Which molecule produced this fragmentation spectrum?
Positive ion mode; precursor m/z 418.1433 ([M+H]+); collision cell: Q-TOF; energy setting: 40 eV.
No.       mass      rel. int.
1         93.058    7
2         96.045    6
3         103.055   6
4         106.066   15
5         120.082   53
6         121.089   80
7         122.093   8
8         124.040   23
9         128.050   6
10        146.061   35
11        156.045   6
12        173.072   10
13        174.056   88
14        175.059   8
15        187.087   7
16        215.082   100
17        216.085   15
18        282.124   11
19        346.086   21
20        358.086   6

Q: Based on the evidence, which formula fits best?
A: C20H23N3O5S
Q: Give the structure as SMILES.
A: Cc1nc(C)c(C(=O)Nc2cccc(S(=O)(=O)N3CC4CC5CC4C3C5O)c2)o1
